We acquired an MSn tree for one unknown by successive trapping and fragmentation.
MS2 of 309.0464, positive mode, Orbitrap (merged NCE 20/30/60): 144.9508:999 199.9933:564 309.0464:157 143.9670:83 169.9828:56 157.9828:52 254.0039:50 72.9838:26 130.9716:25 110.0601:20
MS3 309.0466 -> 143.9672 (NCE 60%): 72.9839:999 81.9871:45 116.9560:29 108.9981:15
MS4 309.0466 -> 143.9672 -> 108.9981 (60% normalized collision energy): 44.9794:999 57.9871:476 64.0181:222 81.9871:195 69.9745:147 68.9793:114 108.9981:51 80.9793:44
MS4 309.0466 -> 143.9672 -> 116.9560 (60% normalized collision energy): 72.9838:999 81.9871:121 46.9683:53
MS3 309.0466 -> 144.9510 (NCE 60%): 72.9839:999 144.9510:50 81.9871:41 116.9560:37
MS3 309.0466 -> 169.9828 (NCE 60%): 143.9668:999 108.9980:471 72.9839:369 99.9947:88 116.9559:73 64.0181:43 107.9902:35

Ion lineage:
C14H14ClN2O2S+ -(C9H11NO2)-> C5H3ClNS+ -(Cl)-> C5H3NS+
C14H14ClN2O2S+ -(C9H11NO2)-> C5H3ClNS+ -(CHN)-> C4H2ClS+
C14H14ClN2O2S+ -(C9H12N2O)-> C5H2ClOS+
C14H14ClN2O2S+ -(C7H9NO2)-> C7H5ClNS+
Adduct	[M+H]+
Formula	C14H13ClN2O2S
Smiles	Cc1cc(OC2CN(C(=O)c3ccc(Cl)s3)C2)ccn1
